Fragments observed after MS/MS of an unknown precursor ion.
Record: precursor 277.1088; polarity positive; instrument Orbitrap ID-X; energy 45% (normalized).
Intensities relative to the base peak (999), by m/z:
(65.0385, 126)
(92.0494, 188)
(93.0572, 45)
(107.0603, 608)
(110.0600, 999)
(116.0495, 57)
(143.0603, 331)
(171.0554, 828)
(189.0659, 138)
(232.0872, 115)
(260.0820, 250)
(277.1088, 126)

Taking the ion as [M+H]+, the neutral mass is 277.1088 - 1.0073 = 276.1015 Da.
13 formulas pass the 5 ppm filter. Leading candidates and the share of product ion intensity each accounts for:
C16H12N4O +1.5 ppm, 96%
C13H13FN4O2 -2.6 ppm, 90%
C14H17N2O2P -4.5 ppm, 90%
Going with C16H12N4O here - most fragments fit it, +1.5 ppm off, RDBE 13.
Sub-formulas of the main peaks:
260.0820 C16H10N3O+, loss of ammonia (H3N)
93.0572 C6H7N+, loss of C10H6N3O
92.0494 C6H6N+, loss of C10H7N3O
Pretty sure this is O=c1c2[nH]c3ccccc3c2cnn1Cc1ccccn1 - formula checks out as C16H12N4O.
